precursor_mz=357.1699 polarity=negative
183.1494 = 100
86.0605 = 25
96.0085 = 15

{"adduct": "[M+Cl]-", "neutral_mass": "322.2005", "formula": "C16H26N4O3", "fragments": "183.1494 C10H19N2O-; 86.0605 C4H8NO-", "smiles": "Cc1noc(C)c1NC(=O)N1CCCC(CNC(=O)C(C)C)C1", "name": "N-(3,5-dimethyl-1,2-oxazol-4-yl)-3-[(2-methylpropanamido)methyl]piperidine-1-carboxamide", "instrument": "Orbitrap ID-X", "collision_energy": "60% (normalized)"}
